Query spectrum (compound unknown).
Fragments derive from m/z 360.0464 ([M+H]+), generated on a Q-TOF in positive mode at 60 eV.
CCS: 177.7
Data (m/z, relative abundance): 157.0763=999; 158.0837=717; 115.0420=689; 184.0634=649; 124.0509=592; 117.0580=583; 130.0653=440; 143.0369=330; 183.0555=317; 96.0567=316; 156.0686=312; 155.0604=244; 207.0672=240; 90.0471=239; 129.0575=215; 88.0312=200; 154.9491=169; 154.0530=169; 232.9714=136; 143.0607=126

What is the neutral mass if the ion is [M+H]+? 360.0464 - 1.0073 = 359.0391 Da.
Elemental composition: C15H14BrN5O, +2.6 ppm, RDBE 11.
Product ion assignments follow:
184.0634 C9H6N5+, loss of C6H9BrO
183.0555 C11H7N2O+, loss of C4H8BrN3
158.0837 C10H10N2+, loss of C5H5BrN3O
157.0763 C10H9N2+, loss of C5H6BrN3O
156.0686 C10H8N2+, loss of C5H7BrN3O
155.0604 C10H7N2+, loss of C5H8BrN3O
154.9491 C6H4Br+, loss of C9H11N5O
124.0509 C5H6N3O+, loss of C10H9BrN2
96.0567 C4H6N3+, loss of C11H9BrN2O
Substructures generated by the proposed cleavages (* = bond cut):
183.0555 *C(=O)c1cc(C)n(-c2ccc(*)cc2)n1
158.0837 *c1ccc(-n2nc(*)cc2C)cc1
157.0763 *c1ccc(-n2nc(*)cc2C)cc1
156.0686 *c1ccc(-n2nc(*)cc2C)cc1
Answer: 1-(4-bromophenyl)-5-methyl-N-(1-methyl-1H-pyrazol-3-yl)-1H-pyrazole-3-carboxamide; C15H14BrN5O; n1(-c2ccc(Br)cc2)nc(C(=O)Nc2ccn(C)n2)cc1C
